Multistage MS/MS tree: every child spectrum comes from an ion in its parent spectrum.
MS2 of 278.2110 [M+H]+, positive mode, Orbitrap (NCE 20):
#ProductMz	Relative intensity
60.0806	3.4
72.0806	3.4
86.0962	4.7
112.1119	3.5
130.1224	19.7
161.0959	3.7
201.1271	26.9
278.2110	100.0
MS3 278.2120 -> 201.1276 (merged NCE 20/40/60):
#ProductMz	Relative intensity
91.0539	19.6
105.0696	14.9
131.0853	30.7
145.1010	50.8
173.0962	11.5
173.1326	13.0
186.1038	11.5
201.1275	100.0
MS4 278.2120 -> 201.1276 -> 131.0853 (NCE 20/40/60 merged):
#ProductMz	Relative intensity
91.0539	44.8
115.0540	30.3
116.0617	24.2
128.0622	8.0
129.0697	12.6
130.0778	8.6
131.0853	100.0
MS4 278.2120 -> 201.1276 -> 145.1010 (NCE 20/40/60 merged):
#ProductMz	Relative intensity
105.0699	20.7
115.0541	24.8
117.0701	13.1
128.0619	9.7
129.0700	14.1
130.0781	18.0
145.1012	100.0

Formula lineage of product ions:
C17H28NO2+ -(C3H11NO)-> C14H17O+ -(C4H6O)-> C10H11+
C17H28NO2+ -(C3H11NO)-> C14H17O+ -(C3H4O)-> C11H13+
What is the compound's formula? C17H27NO2. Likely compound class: Benzenoids / Indanes. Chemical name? Zenidolol. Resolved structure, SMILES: Cc1ccc(OCC(O)C(C)NC(C)C)c2c1CCC2.
